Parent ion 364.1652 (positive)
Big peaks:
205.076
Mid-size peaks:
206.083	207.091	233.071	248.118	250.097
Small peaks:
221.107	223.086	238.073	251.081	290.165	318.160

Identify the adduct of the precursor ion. [M+H]+
What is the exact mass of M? 363.1583
Candidate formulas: C21H21N3O3 (-1.0 ppm), C12H23FN7O3P (-1.3 ppm), C15H26ClF4NO2 (-2.5 ppm); 32 CHNOPSFCl formulas within 5 ppm
State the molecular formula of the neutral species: C21H21N3O3
What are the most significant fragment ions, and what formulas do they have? 207.091 C14H11N2+, 206.083 C14H10N2+, 205.076 C14H9N2+
What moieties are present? carboxylic acid; amide; benzene ring; pyridine
Structure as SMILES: CC(C)CC(NC(=O)c1cc(-c2ccccn2)nc2ccccc12)C(=O)O
Compound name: (S)-4-methyl-2-(2-(pyridin-2-yl)quinoline-4-carboxamido)pentanoic acid
Instrument: Orbitrap ID-X
Which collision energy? NCE 60%
